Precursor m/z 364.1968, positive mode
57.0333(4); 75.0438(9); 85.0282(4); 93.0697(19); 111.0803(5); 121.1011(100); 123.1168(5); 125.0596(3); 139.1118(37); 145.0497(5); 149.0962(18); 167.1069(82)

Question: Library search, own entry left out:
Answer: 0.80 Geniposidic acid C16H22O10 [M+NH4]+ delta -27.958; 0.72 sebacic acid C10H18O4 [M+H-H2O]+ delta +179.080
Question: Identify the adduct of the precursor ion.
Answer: [M+NH4]+
Question: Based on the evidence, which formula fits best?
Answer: C16H26O8
Question: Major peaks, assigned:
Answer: 167.1069 C10H15O2+, 149.0962 C10H13O+, 145.0497 C6H9O4+, 139.1118 C9H15O+, 123.1168 C9H15+, 121.1011 C9H13+, 93.0697 C7H9+, 75.0438 C3H7O2+
Question: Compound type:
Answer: Prenol lipids / Terpene glycosides
Question: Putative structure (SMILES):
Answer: CC(=CCO)CCC=C(C)C(=O)OC1OC(CO)C(O)C(O)C1O
Question: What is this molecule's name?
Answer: [(2S,3R,4S,5S,6R)-3,4,5-trihydroxy-6-(hydroxymethyl)oxan-2-yl] (2E,6E)-8-hydroxy-2,6-dimethylocta-2,6-dienoate
Question: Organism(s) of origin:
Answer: Radermachera sinica, Penstemon virens
Question: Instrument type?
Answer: Orbitrap ID-X
Question: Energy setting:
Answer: NCE 20%
